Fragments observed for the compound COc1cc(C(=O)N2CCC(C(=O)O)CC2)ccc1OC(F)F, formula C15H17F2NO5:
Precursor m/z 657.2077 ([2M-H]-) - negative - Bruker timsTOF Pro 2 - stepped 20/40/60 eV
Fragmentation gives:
mass 328.100 int 100 label C15H16F2NO5- | mass 268.079 int 3 label C13H12F2NO3- |
mass 234.113 int 2 label C13H16NO3- | mass 173.042 int 5 label C8H7F2O2-
CCS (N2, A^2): 244.9
